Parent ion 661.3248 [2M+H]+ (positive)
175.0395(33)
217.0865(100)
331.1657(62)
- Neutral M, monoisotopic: 330.1580
- Elemental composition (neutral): C18H22N2O4
- What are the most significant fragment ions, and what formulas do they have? 331.1657 C18H23N2O4+; 217.0865 C13H13O3+; 175.0395 C10H7O3+
- Identify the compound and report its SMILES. c1cc2c(cc1OCCC)OCC(C(=O)N1CCC(C(N)=O)C1)=C2
- MS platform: Bruker timsTOF Pro 2
- CE: 20/40/60 eV combined
- Collision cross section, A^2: 256.1
